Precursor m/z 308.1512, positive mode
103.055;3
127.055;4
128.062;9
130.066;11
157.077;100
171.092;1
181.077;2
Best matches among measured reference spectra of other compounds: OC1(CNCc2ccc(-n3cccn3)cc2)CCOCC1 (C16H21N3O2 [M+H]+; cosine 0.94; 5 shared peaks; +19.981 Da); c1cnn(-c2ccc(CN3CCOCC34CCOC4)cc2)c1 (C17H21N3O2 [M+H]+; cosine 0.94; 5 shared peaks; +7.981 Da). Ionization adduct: [M+H]+. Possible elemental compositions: C11H22ClF4N3 (+0.3 ppm), C17H17N5O (+2.0 ppm), C9H18F5N5O (+2.5 ppm), C16H22ClN3O (-4.0 ppm), C14H21N5OS (-9.0 ppm); 25 CHNOPSFCl formulas within 10 ppm. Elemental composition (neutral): C17H17N5O. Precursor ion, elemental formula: C17H18N5O+. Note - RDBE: 12. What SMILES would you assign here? c1cnn(-c2ccc(CNc3cccc(C(=O)NC)n3)cc2)c1. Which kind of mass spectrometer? Bruker timsTOF Pro 2. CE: 40 eV. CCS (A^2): 174.4.
